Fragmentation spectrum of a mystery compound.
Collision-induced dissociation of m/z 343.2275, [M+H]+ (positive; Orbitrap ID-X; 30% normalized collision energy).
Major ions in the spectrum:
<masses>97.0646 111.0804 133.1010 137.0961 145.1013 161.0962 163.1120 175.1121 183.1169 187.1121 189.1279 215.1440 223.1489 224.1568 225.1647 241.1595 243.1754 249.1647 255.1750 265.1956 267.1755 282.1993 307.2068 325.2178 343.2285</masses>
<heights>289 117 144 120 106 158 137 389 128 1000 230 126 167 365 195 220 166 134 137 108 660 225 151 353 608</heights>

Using [M+H]+, the arithmetic 343.2275 - 1.0073 gives 342.2202 Da for M.
How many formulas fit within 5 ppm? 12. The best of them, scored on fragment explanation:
C13H32FN4O3P +1.8 ppm, 48%
C22H30O3 +2.1 ppm, 95%
C12H31FN6O2S -3.2 ppm, 40%
C12H28F2N6O3 +3.3 ppm, 62%
Consensus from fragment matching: C22H30O3 (+2.1 ppm error, RDBE 8).
Major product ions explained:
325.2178 C22H29O2+, loss of water (H2O)
267.1755 C19H23O+, loss of C3H8O2
224.1568 C17H20+, loss of C5H11O3
187.1121 C13H15O+, loss of C9H16O2
175.1121 C12H15O+, loss of C10H16O2
Identification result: megestrol (C22H30O3) with SMILES CC(=O)C1(O)CCC2C3C=C(C)C4=CC(=O)CCC4(C)C3CCC21C.
